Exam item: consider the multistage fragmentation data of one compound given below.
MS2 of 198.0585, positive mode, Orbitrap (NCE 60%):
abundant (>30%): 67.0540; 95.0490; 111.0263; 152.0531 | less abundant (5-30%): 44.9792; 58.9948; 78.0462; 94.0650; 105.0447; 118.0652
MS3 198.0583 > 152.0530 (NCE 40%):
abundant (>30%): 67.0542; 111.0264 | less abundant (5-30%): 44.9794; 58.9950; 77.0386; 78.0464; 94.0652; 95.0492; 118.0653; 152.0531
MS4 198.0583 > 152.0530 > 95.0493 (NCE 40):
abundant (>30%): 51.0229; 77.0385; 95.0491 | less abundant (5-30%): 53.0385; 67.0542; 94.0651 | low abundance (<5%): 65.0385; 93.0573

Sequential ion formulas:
C9H12NO2S+ -(CH2O2)-> C8H10NS+
{"adduct": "[M+H]+", "formula": "C9H11NO2S", "smiles": "Cc1nc2c(s1)CCCC2C(=O)O"}
